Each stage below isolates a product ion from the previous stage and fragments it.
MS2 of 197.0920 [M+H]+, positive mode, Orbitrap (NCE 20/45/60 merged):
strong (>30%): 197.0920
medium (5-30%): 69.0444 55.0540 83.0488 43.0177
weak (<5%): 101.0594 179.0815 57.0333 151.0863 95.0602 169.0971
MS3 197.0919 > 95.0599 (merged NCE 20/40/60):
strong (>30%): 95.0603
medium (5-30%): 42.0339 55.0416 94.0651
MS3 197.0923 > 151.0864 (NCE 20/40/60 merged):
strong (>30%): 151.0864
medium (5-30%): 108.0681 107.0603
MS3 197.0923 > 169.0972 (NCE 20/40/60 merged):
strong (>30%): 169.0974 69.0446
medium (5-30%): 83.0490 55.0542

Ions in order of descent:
C9H13N2O3+ -(C4H6O3)-> C5H7N2+
C9H13N2O3+ -(CH2O2)-> C8H11N2O+
C9H13N2O3+ -(CO)-> C8H13N2O2+
formula	C9H12N2O3
smiles	O=C(O)C1CCC(Cn2ccnc2)O1
